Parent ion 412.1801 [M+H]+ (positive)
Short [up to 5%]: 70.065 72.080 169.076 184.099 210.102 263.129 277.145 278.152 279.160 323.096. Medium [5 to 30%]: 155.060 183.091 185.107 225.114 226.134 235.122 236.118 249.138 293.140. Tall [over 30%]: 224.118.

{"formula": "C21H25N5O2S", "fragments": "323.096 C17H15N4OS+; 279.160 C17H19N4+; 185.107 C12H13N2+; 183.091 C12H11N2+; 72.080 C4H10N+", "diagnostic_ions": "70.065 = pyrrolinium (proline/pyrrolidine immonium)", "smiles": "CCc1ccc(-c2ccc(-n3nc(C)c(S(=O)(=O)N4CCCC4)c3C)nn2)cc1", "name": "3-[3,5-DIMETHYL-4-(PYRROLIDINE-1-SULFONYL)-1H-PYRAZOL-1-YL]-6-(4-ETHYLPHENYL)PYRIDAZINE", "instrument": "Orbitrap ID-X", "collision_energy": "NCE 60"}
